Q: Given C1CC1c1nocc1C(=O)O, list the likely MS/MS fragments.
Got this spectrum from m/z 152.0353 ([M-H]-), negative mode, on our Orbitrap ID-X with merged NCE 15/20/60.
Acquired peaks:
strong, over 30%: [41.0030,68.0139]
medium, 5 to 30%: [50.0035,84.9929,152.0354]
